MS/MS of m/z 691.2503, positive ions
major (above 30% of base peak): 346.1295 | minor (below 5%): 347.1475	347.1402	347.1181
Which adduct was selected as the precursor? [2M+H]+
Neutral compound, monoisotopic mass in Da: 345.1226
Composition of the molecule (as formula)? C19H15N5O2
Instrument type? Bruker timsTOF Pro 2
Which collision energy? 20 eV
CCS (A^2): 254.4
